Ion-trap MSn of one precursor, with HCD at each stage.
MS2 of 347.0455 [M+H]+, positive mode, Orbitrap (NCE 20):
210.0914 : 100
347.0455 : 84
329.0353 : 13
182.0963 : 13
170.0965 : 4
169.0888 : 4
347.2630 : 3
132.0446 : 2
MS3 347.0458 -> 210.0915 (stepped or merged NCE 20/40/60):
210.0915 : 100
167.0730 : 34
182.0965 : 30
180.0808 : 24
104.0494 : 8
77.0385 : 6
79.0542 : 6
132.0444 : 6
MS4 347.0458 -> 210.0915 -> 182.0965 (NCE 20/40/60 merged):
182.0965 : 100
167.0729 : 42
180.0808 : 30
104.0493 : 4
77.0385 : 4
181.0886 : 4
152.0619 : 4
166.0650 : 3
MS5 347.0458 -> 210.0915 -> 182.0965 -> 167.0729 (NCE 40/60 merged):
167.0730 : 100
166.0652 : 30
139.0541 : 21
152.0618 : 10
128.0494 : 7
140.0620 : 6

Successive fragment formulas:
C16H13Cl2N4O+ -(C2HCl2N3)-> C14H12NO+ -(CO)-> C13H12N+ -(CH3)-> C12H9N+
Q: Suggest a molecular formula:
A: C16H12Cl2N4O
Q: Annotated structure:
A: C(=O)(Cn1nc(Cl)nc1Cl)N(c1ccccc1)c1ccccc1
